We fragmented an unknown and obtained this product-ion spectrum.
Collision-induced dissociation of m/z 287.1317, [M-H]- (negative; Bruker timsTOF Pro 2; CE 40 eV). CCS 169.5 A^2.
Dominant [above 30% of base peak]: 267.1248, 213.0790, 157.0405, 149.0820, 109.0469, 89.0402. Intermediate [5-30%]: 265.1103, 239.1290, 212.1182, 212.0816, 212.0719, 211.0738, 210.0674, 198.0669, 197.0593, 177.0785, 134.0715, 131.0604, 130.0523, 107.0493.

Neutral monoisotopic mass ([M-H]-): 287.1317 + 1.0073 = 288.1390 Da
At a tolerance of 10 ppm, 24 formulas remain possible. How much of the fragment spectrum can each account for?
C15H17FN4O +1.2 ppm, 98%
C12H18F2N4O2 -2.8 ppm, 78%
C8H14F2N10 +6.5 ppm, 84%
No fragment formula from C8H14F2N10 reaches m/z 212.0719, yet C15H17FN4O explains it as C11H8N4O-.
Fragments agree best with C15H17FN4O, which has 9 rings plus double bonds and a +1.2 ppm error.
Taking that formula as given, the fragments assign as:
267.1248 C15H15N4O-, loss of hydrogen fluoride (FH)
213.0790 C11H9N4O-, loss of C4H7F
149.0820 C7H9N4-, loss of C8H7FO
109.0469 C7H6F-, loss of C8H10N4O
89.0402 C7H5-, loss of C8H11FN4O
Substructure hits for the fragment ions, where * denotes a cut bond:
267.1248 *c1cc(C)ccc1C(=O)N1CCCCC1c1nnc[nH]1
149.0820 *N1CCCCC1c1nnc[nH]1
109.0469 *c1ccc(C)cc1F
89.0402 *c1ccc(C)cc1*
Confirmed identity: 1-(2-fluoro-4-methylbenzoyl)-2-(4H-1,2,4-triazol-3-yl)piperidine, C15H17FN4O, [nH]1cnnc1C1CCCCN1C(=O)c1ccc(C)cc1F
Isomers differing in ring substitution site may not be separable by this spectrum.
